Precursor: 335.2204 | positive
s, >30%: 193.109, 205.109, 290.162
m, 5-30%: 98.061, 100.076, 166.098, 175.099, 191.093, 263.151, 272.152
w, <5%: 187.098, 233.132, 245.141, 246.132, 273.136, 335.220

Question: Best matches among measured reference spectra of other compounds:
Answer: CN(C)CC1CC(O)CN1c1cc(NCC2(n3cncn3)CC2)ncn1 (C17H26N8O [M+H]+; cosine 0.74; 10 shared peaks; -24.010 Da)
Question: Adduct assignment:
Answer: [M+H]+
Question: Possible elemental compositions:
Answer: C18H32F2OS (-3.2 ppm), C16H26N6O2 (+4.2 ppm), C11H24F2N10 (-6.7 ppm), C17H31FO5 (-7.3 ppm), C11H26F4N6O (+8.1 ppm); 19 CHNOPSFCl formulas within 10 ppm
Question: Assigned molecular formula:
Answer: C16H26N6O2
Question: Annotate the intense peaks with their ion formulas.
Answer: 290.162 C14H20N5O2+; 263.151 C13H19N4O2+; 205.109 C10H13N4O+; 193.109 C9H13N4O+; 191.093 C9H11N4O+; 175.099 C9H11N4+; 166.098 C8H12N3O+; 98.061 C5H8NO+
Question: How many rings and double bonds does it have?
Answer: 7
Question: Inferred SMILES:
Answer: CN(C)CC1CC(O)CN1c1cc(N2CC(CC(N)=O)C2)ncn1
Question: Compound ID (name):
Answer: 2-(1-{6-[(2R,4R)-2-[(dimethylamino)methyl]-4-hydroxypyrrolidin-1-yl]pyrimidin-4-yl}azetidin-3-yl)acetamide
Question: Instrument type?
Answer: Bruker timsTOF Pro 2
Question: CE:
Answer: 40 eV
Question: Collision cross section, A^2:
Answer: 186.8
